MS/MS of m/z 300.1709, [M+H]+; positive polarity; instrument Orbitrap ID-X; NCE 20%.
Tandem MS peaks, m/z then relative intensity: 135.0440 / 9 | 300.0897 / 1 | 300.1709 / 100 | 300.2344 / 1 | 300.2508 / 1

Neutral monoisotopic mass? 299.1634. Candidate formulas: C17H21N3O2 (+0.8 ppm), C11H27Cl2N5 (-2.4 ppm), C14H22FN3O3 (-3.0 ppm), C12H22ClN7 (+3.7 ppm); 11 CHNOPSFCl formulas within 5 ppm. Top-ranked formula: C17H21N3O2. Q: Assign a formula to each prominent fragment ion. 135.0440 C8H7O2+. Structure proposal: COc1cccc(C(=O)N2CCCC(c3cncn3C)C2)c1.
